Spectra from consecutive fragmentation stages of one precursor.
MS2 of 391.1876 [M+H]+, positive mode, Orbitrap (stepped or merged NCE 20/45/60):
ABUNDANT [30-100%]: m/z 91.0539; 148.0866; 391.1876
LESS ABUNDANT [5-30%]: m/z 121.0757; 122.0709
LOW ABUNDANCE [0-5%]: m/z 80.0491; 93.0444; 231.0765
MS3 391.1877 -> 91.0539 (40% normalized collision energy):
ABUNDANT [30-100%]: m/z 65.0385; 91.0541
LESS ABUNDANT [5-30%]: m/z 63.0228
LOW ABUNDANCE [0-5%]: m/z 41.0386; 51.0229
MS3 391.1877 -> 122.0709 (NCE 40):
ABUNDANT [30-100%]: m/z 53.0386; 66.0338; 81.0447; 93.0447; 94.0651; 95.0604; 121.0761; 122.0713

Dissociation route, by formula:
C21H23N6O2+ -(C14H16N6O2)-> C7H7+
C21H23N6O2+ -(C15H15N3O2)-> C6H8N3+
Formula: C21H22N6O2
Smiles: Cc1ccc(N2CC(N(C)C(=O)c3ccc(=O)n(Cc4ccccc4)n3)C2)nn1
